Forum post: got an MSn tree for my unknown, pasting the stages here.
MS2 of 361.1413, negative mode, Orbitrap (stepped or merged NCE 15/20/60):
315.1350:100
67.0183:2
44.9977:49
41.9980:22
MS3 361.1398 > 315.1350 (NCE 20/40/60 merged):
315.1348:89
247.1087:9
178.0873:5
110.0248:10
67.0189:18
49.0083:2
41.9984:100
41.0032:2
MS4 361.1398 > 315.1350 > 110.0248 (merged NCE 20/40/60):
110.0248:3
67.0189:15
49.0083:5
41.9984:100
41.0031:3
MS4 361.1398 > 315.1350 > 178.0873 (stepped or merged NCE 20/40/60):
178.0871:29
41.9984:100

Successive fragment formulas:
C18H21N2O6- -(CH2O2)-> C17H19N2O4- -(C12H15NO2)-> C5H4NO2-
C18H21N2O6- -(CH2O2)-> C17H19N2O4- -(C7H7NO2)-> C10H12NO2-
- Which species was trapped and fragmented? [M+HCOO]-
- Formula: C17H20N2O4
- Please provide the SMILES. CCCOc1cccc(C(=O)NCCNC(=O)c2ccco2)c1
